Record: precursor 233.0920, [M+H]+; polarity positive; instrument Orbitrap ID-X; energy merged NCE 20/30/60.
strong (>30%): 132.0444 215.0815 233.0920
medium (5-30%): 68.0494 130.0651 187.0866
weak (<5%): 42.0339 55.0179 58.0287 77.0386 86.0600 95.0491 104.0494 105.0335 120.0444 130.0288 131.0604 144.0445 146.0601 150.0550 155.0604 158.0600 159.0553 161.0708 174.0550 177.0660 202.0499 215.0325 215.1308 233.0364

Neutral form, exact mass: 232.0848
Candidate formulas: C12H12N2O3 (-0.3 ppm), C10H14F2N2S (+0.6 ppm), C7H15F3N2OS (-4.3 ppm); 7 CHNOPSFCl formulas within 5 ppm
From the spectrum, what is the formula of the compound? C12H12N2O3
Parent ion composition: C12H13N2O3+
Which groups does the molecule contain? carboxylic acid; benzene ring; pyrimidine
Structure, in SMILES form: c1cccc2c(=O)n(C)c(CCC(=O)O)nc12
